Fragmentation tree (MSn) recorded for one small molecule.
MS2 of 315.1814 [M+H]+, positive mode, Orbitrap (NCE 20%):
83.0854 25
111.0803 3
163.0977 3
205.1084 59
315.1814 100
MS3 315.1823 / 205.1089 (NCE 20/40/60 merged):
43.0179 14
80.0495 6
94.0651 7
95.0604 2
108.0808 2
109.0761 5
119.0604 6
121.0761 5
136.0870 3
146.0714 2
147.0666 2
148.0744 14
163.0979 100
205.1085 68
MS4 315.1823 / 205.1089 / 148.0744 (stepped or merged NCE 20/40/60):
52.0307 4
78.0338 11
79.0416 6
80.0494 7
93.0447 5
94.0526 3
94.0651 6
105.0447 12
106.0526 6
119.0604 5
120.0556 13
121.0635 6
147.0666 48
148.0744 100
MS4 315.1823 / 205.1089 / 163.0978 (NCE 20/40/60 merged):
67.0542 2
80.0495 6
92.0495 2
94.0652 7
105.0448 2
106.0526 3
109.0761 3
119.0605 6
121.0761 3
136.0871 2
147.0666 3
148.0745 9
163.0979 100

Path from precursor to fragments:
C17H23N4O2+, minus C7H10O gives C10H13N4O+, minus C2H2O gives C8H11N4+
- Molecular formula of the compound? C17H22N4O2
- Structure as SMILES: Cc1cc(C)c(-c2noc(C)n2)c(NC(=O)C2CCCCC2)n1
- Structure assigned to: N-[4,6-DIMETHYL-3-(5-METHYL-1,2,4-OXADIAZOL-3-YL)PYRIDIN-2-YL]CYCLOHEXANECARBOXAMIDE
